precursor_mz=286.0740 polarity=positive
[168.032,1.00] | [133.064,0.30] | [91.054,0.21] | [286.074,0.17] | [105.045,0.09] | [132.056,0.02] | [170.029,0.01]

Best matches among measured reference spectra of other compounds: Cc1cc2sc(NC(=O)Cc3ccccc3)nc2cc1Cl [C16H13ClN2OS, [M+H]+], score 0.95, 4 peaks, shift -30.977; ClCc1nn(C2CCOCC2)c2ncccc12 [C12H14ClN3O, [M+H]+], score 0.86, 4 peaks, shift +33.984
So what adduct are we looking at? [M+H]+
Possible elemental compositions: C15H12ClN3O (-0.6 ppm), C13H17ClNO2P (-6.4 ppm), C8H8F5N5O (+6.4 ppm), C14H17Cl2NO (-7.0 ppm); 33 CHNOPSFCl formulas within 10 ppm
Candidate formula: C15H12ClN3O
Can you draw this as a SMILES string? O=C(Cc1ccccc1)Nc1nc2c(Cl)cccc2[nH]1
Which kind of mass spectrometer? Bruker timsTOF Pro 2
Which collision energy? stepped 20/40/60 eV
Collision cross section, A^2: 166.2
